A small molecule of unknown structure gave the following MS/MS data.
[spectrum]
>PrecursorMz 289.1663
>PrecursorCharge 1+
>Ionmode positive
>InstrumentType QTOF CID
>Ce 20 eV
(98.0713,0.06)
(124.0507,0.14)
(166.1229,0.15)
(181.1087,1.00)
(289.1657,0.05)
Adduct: [M+H]+
Formula: C15H20N4O2
Smiles: Cc1cccc(OC(C)CNC(=O)Nc2cnn(C)c2)c1
